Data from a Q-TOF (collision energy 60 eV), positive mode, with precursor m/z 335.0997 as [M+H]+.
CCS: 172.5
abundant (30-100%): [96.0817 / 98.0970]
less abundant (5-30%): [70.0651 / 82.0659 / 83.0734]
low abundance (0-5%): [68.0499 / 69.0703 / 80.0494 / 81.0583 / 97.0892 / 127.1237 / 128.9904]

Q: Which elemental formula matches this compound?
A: C14H20ClFN2O2S
Q: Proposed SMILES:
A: CCN(C1CCN(C)CC1)S(=O)(=O)c1cc(F)cc(Cl)c1
Q: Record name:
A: 3-chloro-N-ethyl-5-fluoro-N-(1-methylpiperidin-4-yl)benzene-1-sulfonamide
